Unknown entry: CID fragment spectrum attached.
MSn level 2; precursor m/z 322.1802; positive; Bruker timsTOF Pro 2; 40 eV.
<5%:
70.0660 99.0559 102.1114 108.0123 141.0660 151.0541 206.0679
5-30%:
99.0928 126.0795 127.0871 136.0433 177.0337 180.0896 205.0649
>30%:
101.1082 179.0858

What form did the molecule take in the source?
[M+H]+
Neutral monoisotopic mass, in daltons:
321.1722
Which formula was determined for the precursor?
C13H28N3O4S+
Which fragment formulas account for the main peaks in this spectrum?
205.0649 C7H13N2O3S+, 179.0858 C6H15N2O2S+, 127.0871 C6H11N2O+, 126.0795 C6H10N2O+, 101.1082 C5H13N2+
How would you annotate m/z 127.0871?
C6H11N2O+
m/z 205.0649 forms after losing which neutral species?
C6H15NO
Which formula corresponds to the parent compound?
C13H27N3O4S
How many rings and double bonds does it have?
2
Substructures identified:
methoxy, sulfonamide, urea
Which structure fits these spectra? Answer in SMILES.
CCC(C)(CNC(=O)N1CCCN(S(C)(=O)=O)CC1)OC
